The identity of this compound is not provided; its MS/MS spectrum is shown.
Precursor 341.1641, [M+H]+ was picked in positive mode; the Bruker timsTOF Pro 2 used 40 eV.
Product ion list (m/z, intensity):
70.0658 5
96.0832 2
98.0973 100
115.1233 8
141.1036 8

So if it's [M+H]+, the molecule itself is 341.1641 - 1.0073 = 340.1568 Da.
Accurate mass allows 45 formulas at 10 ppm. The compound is C15H24N4O3S (-0.3 ppm, 6 rings plus double bonds).
Main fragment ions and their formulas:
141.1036 C7H13N2O+, loss of C8H12N2O2S
115.1233 C6H15N2+, loss of C9H10N2O3S
98.0973 C6H12N+, loss of C9H13N3O3S
70.0658 C4H8N+, loss of C11H17N3O3S
Substructures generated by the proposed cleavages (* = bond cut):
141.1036 *C(=O)NC1CCCN(C)C1
115.1233 *NC1CCCN(C)C1
98.0973 *C1CCCN(C)C1
All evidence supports C15H24N4O3S with the connectivity CN1CCCC(NC(=O)NCCc2ccc(S(N)(=O)=O)cc2)C1.
